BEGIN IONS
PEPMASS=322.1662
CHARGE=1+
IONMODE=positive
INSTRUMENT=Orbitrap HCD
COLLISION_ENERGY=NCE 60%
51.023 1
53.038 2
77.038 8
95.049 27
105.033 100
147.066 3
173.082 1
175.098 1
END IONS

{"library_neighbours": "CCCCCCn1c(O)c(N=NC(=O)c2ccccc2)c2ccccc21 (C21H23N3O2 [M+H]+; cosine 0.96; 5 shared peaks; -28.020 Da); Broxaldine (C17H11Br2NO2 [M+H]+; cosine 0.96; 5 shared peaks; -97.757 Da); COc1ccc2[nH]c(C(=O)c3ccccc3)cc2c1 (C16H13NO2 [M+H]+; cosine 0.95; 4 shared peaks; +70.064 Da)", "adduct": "[M+H]+", "formula": "C18H19N5O", "fragments": "147.066 C7H7N4+; 105.033 C7H5O+; 95.049 C6H7O+; 77.038 C6H5+", "smiles": "O=C(c1ccccc1)N1CCCN(c2ncnc3[nH]ccc23)CC1"}
